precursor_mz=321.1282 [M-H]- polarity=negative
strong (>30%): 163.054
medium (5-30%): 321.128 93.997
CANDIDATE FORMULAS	C16H22N2O3S (+1.1 ppm), C14H27O4PS (-4.0 ppm), C21H19FO2 (-4.4 ppm), C12H22N2O8 (-6.6 ppm), C13H26N2O3S2 (-9.3 ppm); 45 CHNOPSFCl formulas within 10 ppm
FORMULA	C16H22N2O3S
FRAGMENTS	163.054 C5H11N2O2S-; 93.997 CH4NO2S-
SMILES	CNS(=O)(=O)C1CCN(C(=O)Cc2ccc3c(c2)CCC3)C1
INSTRUMENT	Bruker timsTOF Pro 2
COLLISION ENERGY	20 eV
CCS	180.6
